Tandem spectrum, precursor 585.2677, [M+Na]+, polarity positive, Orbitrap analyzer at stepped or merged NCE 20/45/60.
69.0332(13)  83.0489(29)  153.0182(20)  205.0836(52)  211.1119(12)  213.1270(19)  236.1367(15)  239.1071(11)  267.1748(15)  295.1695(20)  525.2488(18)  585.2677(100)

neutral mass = 562.2778
candidate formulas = C17H40F6N10S2 (+0.3 ppm), C30H42O10 (+1.2 ppm), C31H44ClFN2O2S (-2.0 ppm); 174 CHNOPSFCl formulas within 5 ppm
formula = C30H42O10
precursor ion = C30H42NaO10+
fragments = 205.0836 C10H14NaO3+, 153.0182 C7H5O4+, 83.0489 C5H7O+
class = Lipids and lipid-like molecules > Prenol lipids > Diterpenoids
smiles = CCCC(=O)OC1C(C)CC2(OC(C)=O)C(=O)C3(C)C4CC(C)(C)C(OC(C)=O)C4C(=O)C3(C)C(OC(C)=O)C12
